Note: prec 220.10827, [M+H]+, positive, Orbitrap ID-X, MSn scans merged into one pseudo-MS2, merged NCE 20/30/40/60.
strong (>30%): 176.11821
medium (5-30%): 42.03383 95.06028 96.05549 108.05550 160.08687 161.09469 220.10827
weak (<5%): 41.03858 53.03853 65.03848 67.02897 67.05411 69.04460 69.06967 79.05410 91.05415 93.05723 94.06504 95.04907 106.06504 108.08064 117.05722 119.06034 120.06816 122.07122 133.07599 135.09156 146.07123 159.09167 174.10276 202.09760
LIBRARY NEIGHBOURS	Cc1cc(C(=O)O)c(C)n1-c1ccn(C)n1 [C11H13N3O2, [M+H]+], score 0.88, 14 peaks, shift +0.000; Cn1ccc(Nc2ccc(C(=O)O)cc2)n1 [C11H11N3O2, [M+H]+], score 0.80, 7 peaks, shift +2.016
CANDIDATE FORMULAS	C11H13N3O2 (+1.0 ppm), C8H14FN3O3 (-4.2 ppm), C6H14ClN7 (+4.9 ppm)
FORMULA	C11H13N3O2
NEUTRAL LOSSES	CO2 (carbon dioxide) to 176.11821
SMILES	Cc1cc(C(=O)O)c(C)n1-c1cnn(C)c1
